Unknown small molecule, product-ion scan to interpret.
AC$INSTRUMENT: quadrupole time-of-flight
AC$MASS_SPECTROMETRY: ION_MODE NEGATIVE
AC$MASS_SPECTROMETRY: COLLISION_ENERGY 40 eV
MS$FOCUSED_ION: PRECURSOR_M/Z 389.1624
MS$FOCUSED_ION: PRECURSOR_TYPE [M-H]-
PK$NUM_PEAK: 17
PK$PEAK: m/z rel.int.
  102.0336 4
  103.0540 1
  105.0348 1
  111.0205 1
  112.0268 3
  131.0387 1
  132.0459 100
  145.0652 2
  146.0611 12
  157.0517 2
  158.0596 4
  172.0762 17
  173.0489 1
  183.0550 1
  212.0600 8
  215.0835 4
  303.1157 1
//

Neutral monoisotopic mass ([M-H]-): 389.1624 + 1.0073 = 390.1697 Da
Q: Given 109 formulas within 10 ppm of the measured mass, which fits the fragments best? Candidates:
C15H22N10OS -0.5 ppm, 100%
C22H22N4O3 +1.2 ppm, 100%
C19H23FN4O4 -1.7 ppm, 100%
C12H20F2N10O3 +2.3 ppm, 100%
C20H27N2O4P -3.0 ppm, 100%
Parsimony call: C22H22N4O3 (+1.2 ppm, RDBE 14) beats C15H22N10OS, which covers the fragments equally but needs more heteroatom kinds.
Peak-by-peak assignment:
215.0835 C12H11N2O2-, loss of C10H10N2O
172.0762 C11H10NO-, loss of C11H11N3O2
158.0596 C10H8NO-, loss of C12H13N3O2
146.0611 C9H8NO-, loss of C13H13N3O2
132.0459 C8H6NO-, loss of C14H15N3O2
Substructures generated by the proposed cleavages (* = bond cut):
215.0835 *C(C)NC(=O)C(*)N1Cc2ccccc2C1=O
172.0762 *C(C)NC(=O)C(*)Cc1ccccc1
158.0596 *CC(*)N1Cc2ccccc2C1=O
132.0459 *N1Cc2ccccc2C1=O
Our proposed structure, Cc1noc(C(C)NC(=O)C(Cc2ccccc2)N2Cc3ccccc3C2=O)n1, matches the formula C22H22N4O3.
